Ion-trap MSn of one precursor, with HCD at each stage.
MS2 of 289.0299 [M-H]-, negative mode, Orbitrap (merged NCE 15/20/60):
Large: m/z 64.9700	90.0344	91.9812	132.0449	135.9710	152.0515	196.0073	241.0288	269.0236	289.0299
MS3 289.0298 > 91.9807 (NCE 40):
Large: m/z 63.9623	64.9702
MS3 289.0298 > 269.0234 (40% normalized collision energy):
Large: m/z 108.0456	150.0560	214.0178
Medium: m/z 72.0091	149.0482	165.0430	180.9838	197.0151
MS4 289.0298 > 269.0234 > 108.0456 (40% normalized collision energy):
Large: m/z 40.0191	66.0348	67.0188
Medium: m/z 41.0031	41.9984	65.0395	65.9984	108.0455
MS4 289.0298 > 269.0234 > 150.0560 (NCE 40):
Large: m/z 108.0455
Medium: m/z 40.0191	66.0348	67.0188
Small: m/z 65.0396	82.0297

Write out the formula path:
C10H10FN2O5S- -(C9H8FNO3)-> CH2NO2S-
C10H10FN2O5S- -(FH)-> C10H9N2O5S-
1. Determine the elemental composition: C10H11FN2O5S
2. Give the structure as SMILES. CC(=O)Nc1ccc(S(=O)(=O)NCC(=O)O)c(F)c1
